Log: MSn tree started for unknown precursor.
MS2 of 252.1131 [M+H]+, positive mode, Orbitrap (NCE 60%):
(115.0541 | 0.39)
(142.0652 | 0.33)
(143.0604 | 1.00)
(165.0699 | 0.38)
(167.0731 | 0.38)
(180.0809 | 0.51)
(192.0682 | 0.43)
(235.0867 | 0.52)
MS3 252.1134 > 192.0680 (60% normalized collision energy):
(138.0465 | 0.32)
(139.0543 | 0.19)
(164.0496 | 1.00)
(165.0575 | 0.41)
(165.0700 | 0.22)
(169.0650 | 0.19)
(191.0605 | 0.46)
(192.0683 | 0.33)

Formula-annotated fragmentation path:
C15H14N3O+ -(C2H6NO)-> C13H8N2+
FORMULA: C15H13N3O
SMILES: Cc1ccc(-c2cc(-c3ccco3)nc(N)n2)cc1
